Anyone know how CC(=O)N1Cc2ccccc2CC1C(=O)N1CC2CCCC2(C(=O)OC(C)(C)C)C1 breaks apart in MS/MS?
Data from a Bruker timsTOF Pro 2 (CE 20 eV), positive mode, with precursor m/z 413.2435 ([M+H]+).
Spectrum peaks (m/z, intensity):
++ [5-30%]: 132.0807 [C9H10N+],156.1022 [C8H14NO2+],212.1656 [C12H22NO2+]
+++ [30-100%]: 174.0919 [C11H12NO+],202.0870 [C12H12NO2+]
CCS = 202.5
